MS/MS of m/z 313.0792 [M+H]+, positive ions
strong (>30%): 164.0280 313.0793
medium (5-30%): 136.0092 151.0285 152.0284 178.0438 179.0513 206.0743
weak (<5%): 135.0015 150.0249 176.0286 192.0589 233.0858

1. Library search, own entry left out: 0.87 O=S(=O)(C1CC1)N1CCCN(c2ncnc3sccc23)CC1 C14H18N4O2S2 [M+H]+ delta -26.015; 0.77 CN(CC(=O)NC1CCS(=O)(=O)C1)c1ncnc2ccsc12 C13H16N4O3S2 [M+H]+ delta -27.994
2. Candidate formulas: C12H16N4O2S2 (+1.5 ppm), C14H14ClF5 (+4.8 ppm), C9H15ClF2N6S (-5.2 ppm), C19H17ClS (-6.5 ppm), C13H16ClF3O3 (-6.7 ppm); 70 CHNOPSFCl formulas within 10 ppm
3. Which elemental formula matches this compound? C12H16N4O2S2
4. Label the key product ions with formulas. 178.0438 C8H8N3S+, 164.0280 C7H6N3S+, 136.0092 C6H4N2S+
5. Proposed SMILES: CS(=O)(=O)N1CCCN(c2ncnc3sccc23)CC1
6. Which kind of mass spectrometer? Bruker timsTOF Pro 2
7. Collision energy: 20/40/60 eV combined
8. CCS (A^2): 161.2
